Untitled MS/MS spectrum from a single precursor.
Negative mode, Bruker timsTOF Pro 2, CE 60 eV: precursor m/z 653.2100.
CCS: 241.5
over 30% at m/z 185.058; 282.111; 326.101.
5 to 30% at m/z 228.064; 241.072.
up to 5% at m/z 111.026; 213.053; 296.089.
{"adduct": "[2M-H]-", "neutral_mass": "327.1082", "formula": "C16H16F3NO3", "rdbe": "8", "groups": "carboxylic acid, amide, benzene ring, pyrrolidine, trifluoromethyl", "smiles": "O=C(O)C1CCN(C(=O)C2CC2c2ccc(C(F)(F)F)cc2)C1"}
